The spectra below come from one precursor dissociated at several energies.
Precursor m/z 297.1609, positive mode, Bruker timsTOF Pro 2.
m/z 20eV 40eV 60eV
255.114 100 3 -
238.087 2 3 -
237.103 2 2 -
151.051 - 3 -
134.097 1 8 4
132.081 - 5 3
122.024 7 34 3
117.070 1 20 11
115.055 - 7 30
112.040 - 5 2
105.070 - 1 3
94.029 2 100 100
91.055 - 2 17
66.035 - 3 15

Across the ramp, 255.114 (C15H15N2O2+) is the base peak at the low end and 94.029 (C5H4NO+) at the high end.
1. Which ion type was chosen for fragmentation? [M+H]+
2. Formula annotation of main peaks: 255.114 C15H15N2O2+, 122.024 C6H4NO2+, 117.070 C9H9+, 115.055 C9H7+, 94.029 C5H4NO+, 91.055 C7H7+, 66.035 C4H4N+
3. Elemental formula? C18H20N2O2
4. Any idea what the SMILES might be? CC(C)Oc1cccc(C(=O)N2CCc3ccccc3C2)n1
